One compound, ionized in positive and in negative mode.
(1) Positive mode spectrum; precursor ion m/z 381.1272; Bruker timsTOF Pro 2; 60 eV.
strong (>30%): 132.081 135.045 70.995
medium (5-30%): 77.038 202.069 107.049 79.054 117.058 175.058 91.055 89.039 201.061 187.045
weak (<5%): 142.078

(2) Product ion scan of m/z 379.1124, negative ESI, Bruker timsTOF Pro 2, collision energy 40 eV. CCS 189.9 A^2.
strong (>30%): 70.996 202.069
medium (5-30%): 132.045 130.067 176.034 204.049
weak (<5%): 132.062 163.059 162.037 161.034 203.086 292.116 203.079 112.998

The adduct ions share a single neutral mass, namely 380.1199 from 381.1272 as [M+H]+; 380.1197 from 379.1124 as [M-H]-.
FORMULA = C21H20N2O3S
FRAGMENTS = from the [M-H]- precursor, 202.069 C12H12NS-; 176.034 C9H6NO3-; 132.045 C8H6NO-; 130.067 C9H8N-
SMILES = Cc1ccc(-c2nc(CC(=O)NCc3cccc(C(=O)O)c3)cs2)c(C)c1
